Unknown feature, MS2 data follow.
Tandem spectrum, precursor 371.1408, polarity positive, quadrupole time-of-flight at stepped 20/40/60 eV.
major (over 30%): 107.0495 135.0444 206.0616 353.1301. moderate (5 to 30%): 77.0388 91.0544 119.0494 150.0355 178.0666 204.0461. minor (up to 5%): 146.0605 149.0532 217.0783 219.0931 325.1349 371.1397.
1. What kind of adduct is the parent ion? [M+H]+
2. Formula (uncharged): C20H19FN2O4
3. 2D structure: Fc1ccc(N2CCCC2=O)cc1C(=O)N(C)Cc1ccc(C(=O)O)cc1
